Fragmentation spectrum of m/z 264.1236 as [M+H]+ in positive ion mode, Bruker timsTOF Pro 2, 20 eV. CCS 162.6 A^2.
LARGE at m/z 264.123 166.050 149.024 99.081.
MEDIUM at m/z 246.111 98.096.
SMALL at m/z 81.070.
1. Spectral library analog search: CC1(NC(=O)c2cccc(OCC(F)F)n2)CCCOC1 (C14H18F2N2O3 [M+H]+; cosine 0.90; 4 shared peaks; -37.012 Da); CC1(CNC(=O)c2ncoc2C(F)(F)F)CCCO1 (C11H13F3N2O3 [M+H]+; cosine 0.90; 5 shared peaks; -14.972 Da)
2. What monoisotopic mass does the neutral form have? 263.1158
3. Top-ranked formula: C14H17NO4
4. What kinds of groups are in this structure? carboxylic acid; amide; benzene ring
5. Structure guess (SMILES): CC1(CNC(=O)c2cccc(C(=O)O)c2)CCCO1
6. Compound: 3-{[(2-methyloxolan-2-yl)methyl]carbamoyl}benzoic acid
